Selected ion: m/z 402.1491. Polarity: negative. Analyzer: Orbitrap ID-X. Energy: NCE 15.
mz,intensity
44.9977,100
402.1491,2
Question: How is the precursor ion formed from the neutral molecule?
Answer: [M+HCOO]-
Question: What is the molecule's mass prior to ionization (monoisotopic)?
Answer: 357.1511
Question: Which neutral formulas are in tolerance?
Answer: C9H21F2N9O2S (+0.6 ppm), C19H23N3O2S (-0.6 ppm), C11H25ClFN7OS (-1.4 ppm), C12H23N9S2 (-2.5 ppm), C13H29Cl2N5S (-3.3 ppm); 30 CHNOPSFCl formulas within 5 ppm
Question: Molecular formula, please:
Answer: C19H23N3O2S
Question: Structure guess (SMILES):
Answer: O=C(NCc1csc(-c2ccccc2)n1)NC1CCCC2OCCC12
